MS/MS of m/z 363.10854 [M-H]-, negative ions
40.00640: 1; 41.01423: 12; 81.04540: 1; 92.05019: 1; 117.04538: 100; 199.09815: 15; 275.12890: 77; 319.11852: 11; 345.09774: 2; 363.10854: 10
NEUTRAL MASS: 364.1172
CANDIDATE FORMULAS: C11H21Cl2F3N6 (+0.4 ppm), C13H20F4O7 (+3.6 ppm), C19H16N4O4 (-3.7 ppm), C15H20N6OS2 (+5.0 ppm); 60 CHNOPSFCl formulas within 5 ppm
FORMULA: C19H16N4O4
SMILES: Cc1cc(Nc2ccccc2C(=O)O)nc(Nc2cccc(C(=O)O)c2)n1
INSTRUMENT: Orbitrap ID-X, MSn scans merged into one pseudo-MS2
COLLISION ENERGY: NCE 20/30/40/60 merged
